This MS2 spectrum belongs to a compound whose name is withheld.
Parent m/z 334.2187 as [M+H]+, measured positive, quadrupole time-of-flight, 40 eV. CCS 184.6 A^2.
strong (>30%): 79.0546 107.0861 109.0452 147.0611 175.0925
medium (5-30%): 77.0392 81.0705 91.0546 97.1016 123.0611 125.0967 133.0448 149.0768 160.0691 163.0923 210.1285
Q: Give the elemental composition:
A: C20H28FNO2
Q: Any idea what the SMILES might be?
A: O=C(CCC1CCCC1)NCC1(c2cccc(F)c2)CCOCC1
